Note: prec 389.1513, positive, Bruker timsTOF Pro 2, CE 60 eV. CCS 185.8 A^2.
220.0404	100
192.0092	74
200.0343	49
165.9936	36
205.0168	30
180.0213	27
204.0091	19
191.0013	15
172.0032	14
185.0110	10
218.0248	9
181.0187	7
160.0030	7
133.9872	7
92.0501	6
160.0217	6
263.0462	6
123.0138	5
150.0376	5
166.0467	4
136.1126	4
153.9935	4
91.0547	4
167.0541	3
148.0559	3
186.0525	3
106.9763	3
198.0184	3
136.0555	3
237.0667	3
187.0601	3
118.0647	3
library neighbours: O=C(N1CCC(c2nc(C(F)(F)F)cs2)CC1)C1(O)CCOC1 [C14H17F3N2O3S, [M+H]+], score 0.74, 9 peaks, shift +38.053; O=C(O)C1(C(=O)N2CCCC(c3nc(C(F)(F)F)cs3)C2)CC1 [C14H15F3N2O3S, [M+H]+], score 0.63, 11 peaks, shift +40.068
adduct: [M+H]+
neutral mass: 388.1432
candidate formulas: C11H23F3N8S2 (+0.3 ppm), C18H23F3N2O2S (+2.0 ppm), C14H30FN2O3PS2 (+5.3 ppm), C23H23F3S (-8.3 ppm), C16H31ClFO3PS (+9.3 ppm); 128 CHNOPSFCl formulas within 10 ppm
formula: C18H23F3N2O2S
groups: amide; piperidine; thiazole; trifluoromethyl
smiles: C=C(C)C1OCCCC1C(=O)N1CCC(c2nc(C(F)(F)F)cs2)CC1
